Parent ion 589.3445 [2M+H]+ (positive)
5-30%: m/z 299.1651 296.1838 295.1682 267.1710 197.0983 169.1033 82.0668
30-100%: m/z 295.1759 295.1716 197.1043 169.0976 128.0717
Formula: C14H22N4O3
Smiles: CC(C)CCC(=O)NC1CC(C(=O)O)CC1n1ccnn1
Instrument: Bruker timsTOF Pro 2
Collision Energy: 40 eV
Ccs: 239.4
